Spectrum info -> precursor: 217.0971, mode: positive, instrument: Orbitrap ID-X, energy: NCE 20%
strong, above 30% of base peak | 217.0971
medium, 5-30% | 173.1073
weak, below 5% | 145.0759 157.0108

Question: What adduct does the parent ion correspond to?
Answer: [M+H]+
Question: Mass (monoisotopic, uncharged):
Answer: 216.0899
Question: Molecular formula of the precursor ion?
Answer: C12H13N2O2+
Question: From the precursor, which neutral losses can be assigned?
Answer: CO2 (carbon dioxide) to 173.1073
Question: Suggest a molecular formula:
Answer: C12H12N2O2
Question: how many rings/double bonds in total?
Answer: 8
Question: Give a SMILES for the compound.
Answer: CCc1c(C(=O)O)cnn1-c1ccccc1
